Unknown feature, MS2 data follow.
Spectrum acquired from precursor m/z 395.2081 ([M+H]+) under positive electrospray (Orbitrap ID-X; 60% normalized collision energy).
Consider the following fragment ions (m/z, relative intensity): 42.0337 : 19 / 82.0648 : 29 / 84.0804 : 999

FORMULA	C22H26N4O3
SMILES	CN1CCCC1C(=O)N1CCN(C(=O)c2ccc(Oc3ccccc3)cn2)CC1
